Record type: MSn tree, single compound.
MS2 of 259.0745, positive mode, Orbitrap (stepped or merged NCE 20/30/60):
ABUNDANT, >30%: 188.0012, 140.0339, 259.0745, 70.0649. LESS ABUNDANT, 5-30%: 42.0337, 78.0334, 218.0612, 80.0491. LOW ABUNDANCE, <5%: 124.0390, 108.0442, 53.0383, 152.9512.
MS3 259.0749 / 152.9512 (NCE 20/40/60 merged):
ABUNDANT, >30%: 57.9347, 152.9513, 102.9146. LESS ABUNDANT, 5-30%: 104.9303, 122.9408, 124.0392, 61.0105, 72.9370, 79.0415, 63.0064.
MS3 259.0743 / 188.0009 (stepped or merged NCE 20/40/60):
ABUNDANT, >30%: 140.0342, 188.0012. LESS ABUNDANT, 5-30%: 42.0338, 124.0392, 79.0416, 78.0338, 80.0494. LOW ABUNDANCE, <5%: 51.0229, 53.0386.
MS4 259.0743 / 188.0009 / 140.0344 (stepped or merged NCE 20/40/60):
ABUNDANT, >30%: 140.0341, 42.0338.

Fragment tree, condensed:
C10H15N2O4S+, minus C4H9N gives C6H6NO4S+, minus OS gives C6H6NO3+
Q: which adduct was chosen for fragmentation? [M+H]+
Elemental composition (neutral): C10H14N2O4S
Putative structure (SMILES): Cn1cc(S(=O)(=O)N2CCCC2)cc1C(=O)O
